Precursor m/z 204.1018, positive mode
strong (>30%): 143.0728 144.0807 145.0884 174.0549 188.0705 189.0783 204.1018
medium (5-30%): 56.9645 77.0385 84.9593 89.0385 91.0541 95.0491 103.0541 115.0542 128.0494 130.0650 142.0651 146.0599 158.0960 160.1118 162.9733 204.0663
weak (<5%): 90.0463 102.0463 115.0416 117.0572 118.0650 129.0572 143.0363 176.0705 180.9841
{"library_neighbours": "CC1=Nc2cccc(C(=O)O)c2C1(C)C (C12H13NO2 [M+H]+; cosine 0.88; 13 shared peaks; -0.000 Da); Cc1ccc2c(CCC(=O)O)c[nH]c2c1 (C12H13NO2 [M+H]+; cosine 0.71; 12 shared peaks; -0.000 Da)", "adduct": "[M+H]+", "neutral_mass": "203.0946", "candidate_formulas": "C12H13NO2 (-0.5 ppm), C7H14ClN5 (+3.7 ppm), C5H13N7S (-3.9 ppm)", "formula": "C12H13NO2", "rdbe": "7", "smiles": "CCc1cccc2c(CC(=O)O)c[nH]c12", "name": "2-(7-ethyl-1H-indol-3-yl)acetic acid", "instrument": "Orbitrap ID-X, MSn scans merged into one pseudo-MS2", "collision_energy": "stepped or merged NCE 20/40/45/60"}
